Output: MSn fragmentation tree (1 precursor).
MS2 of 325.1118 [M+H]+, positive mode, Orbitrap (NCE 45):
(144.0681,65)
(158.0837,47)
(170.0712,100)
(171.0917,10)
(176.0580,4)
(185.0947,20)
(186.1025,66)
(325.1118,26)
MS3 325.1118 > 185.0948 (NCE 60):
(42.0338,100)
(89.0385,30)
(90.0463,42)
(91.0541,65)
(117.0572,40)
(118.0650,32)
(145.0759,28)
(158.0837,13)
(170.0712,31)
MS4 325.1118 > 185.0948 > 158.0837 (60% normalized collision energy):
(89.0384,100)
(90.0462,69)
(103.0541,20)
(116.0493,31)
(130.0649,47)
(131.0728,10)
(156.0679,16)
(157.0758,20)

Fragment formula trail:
C17H17N4OS+ -(C6H6NOS)-> C11H11N3+ -(CHN)-> C10H10N2+
Neutral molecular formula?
C17H16N4OS
Annotated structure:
CC(=NNC(=O)Cc1cccs1)c1ccc(-n2ccnc2)cc1
Chemical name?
N'-{1-[4-(1H-imidazol-1-yl)phenyl]ethylidene}-2-(2-thienyl)acetohydrazide
